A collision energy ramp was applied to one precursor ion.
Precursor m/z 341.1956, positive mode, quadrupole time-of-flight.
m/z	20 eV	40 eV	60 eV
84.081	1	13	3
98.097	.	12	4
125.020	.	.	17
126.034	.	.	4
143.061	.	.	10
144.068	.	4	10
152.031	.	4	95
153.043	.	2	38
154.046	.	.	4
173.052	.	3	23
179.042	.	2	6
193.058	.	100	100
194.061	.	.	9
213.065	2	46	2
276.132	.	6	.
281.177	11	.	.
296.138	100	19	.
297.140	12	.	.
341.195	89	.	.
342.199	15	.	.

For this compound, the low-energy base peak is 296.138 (C15H17F3N3+) and the high-energy base peak is 193.058 (C10H7F2N2+).
Adduct: [M+H]+
Fragments: 296.138 C15H17F3N3+, 281.177 C17H21N4+, 213.065 C10H8F3N2+, 193.058 C10H7F2N2+, 173.052 C10H6FN2+, 153.043 C10H5N2+, 152.031 C8H4F2N+, 143.061 C9H7N2+
Formula: C17H23F3N4
Name: 3-({2-[4-(dimethylamino)piperidin-1-yl]ethyl}amino)-4-(trifluoromethyl)benzonitrile
Smiles: CN(C)C1CCN(CCNc2cc(C#N)ccc2C(F)(F)F)CC1
